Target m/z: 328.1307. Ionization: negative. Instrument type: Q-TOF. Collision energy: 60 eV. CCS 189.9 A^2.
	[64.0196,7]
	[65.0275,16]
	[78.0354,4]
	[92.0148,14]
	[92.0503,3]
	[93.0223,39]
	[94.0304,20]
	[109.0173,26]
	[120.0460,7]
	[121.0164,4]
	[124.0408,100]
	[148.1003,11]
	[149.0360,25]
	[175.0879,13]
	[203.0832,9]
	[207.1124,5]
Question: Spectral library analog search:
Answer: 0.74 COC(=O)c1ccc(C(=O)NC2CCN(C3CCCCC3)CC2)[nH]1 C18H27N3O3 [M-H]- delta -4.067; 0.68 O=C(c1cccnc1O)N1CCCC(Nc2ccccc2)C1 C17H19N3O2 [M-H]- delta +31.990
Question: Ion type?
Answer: [M-H]-
Question: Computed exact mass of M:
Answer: 329.1376
Question: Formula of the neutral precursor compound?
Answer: C17H19N3O4
Question: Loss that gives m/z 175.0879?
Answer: C7H7NO3
Question: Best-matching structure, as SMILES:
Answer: COC(=O)c1cccn1C1CCN(C(=O)c2ccc(O)nc2)CC1
